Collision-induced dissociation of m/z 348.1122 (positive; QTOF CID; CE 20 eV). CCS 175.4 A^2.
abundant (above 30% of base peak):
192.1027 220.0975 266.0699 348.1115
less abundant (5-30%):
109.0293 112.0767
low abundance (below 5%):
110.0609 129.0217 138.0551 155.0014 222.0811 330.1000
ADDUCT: [M+H]+
NEUTRAL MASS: 347.1037
PRECURSOR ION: C17H19ClN3O3+
FORMULA: C17H18ClN3O3
SMILES: Cc1ccc(C(=O)N2CCC(C(=O)Nc3ccc(Cl)cn3)CC2)o1
